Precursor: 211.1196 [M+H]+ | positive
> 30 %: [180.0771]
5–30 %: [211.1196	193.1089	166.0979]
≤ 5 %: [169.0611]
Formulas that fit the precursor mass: C6H15FN4O3 (-2.4 ppm), C9H14N4O2 (+3.1 ppm), C7H19N2O3P (-4.8 ppm). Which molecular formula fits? C9H14N4O2. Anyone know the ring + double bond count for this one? 5. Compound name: Etimizol. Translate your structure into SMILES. CCn1cnc(C(=O)NC)c1C(=O)NC. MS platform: Orbitrap ID-X. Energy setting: NCE 20.
